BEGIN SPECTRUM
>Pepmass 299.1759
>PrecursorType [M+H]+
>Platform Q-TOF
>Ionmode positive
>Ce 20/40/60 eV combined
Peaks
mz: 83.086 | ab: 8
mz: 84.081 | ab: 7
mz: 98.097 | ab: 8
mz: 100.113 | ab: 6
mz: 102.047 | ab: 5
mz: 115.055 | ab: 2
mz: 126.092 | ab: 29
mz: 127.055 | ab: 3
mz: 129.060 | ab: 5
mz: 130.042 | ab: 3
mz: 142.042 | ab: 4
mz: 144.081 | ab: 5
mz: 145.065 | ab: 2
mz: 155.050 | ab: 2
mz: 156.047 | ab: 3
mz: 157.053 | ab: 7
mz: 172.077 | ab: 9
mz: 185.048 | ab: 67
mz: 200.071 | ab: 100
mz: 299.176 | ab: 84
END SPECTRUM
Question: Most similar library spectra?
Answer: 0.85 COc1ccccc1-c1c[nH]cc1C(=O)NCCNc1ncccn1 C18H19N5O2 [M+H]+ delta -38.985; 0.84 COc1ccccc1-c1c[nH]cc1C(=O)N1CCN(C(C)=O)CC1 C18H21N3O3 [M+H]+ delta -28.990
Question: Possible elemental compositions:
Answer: C11H22N8S (-0.6 ppm), C9H24FN6O2P (+1.3 ppm), C18H22N2O2 (+1.7 ppm), C16H27O3P (-3.9 ppm), C11H27FN4S2 (+8.4 ppm); 25 CHNOPSFCl formulas within 10 ppm
Question: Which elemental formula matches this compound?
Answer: C18H22N2O2
Question: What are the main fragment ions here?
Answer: 200.071 C12H10NO2+; 185.048 C11H7NO2+; 172.077 C11H10NO+; 126.092 C7H12NO+; 83.086 C6H11+
Question: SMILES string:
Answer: COc1ccccc1-c1c[nH]cc1C(=O)N1CCCC(C)C1
